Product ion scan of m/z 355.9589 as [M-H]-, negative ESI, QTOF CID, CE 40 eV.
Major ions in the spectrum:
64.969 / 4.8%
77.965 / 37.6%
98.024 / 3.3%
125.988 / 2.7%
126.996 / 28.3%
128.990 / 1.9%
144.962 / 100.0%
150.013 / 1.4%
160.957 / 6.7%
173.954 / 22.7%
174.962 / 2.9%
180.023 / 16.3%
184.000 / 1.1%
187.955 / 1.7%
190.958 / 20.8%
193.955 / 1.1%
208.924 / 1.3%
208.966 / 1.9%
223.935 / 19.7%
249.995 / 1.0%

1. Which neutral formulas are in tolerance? C10H4F4NO7P (+0.1 ppm), C11H13Cl2NO4S2 (-0.4 ppm), C12H2F3N3O5S (-1.5 ppm), C16H2F3N3S2 (+5.5 ppm), C11H10Cl2FNO5S (+5.9 ppm); 104 CHNOPSFCl formulas within 10 ppm
2. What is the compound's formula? C11H13Cl2NO4S2
3. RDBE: 5
4. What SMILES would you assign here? CSCCC(NS(=O)(=O)c1c(Cl)cccc1Cl)C(=O)O
